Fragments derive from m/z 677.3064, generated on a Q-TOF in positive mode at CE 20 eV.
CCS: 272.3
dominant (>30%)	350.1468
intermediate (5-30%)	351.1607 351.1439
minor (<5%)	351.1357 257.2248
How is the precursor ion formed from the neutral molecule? [2M+Na]+
Give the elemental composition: C18H21N3O3
Main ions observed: 350.1468 C18H21N3NaO3+
